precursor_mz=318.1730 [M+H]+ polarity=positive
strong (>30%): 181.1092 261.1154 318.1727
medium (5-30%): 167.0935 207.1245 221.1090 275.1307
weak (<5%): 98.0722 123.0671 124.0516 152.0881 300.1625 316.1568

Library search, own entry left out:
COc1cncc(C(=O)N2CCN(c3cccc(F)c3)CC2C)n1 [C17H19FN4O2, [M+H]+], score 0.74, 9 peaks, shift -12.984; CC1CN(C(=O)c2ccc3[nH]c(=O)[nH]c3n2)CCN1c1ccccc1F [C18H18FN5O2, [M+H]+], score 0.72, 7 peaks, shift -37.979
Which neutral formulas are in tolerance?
C16H20FN5O (+1.7 ppm), C14H25FN3O2P (-3.5 ppm), C11H20F5N5 (+5.8 ppm), C15H24FNO5 (+5.9 ppm), C13H24FN5OS (-8.9 ppm); 24 CHNOPSFCl formulas within 10 ppm
Formula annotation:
C16H20FN5O
MS2 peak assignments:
275.1307 C14H16FN4O+; 261.1154 C13H14FN4O+; 221.1090 C12H14FN2O+; 181.1092 C8H13N4O+; 167.0935 C7H11N4O+
Elucidated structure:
c1c(F)cccc1N1CCN(C(=O)c2nc(C)nn2C)C(C)C1
Which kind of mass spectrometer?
Bruker timsTOF Pro 2
Collision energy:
20 eV
Collision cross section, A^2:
166.7
